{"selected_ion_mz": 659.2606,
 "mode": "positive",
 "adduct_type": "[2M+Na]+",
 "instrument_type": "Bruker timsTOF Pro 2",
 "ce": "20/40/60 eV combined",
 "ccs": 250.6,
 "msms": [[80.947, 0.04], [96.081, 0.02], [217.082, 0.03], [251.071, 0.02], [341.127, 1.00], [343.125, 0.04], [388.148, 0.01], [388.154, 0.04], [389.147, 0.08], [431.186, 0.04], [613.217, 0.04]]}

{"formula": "C20H18N2O2", "fragments": "341.127 C20H18N2NaO2+", "smiles": "O=C(Nc1ccccc1Cc1ccccc1)c1cc(C2CC2)on1"}
